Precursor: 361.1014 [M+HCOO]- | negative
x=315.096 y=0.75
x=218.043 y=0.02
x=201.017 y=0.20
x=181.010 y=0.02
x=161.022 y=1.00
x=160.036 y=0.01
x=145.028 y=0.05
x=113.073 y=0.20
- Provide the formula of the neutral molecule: C14H15F3N2O3
- Give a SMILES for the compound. NC(=O)C1CCN(C(=O)COc2cccc(C(F)(F)F)c2)C1
- Instrument: Bruker timsTOF Pro 2
- Energy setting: stepped 20/40/60 eV
- CCS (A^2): 178.8
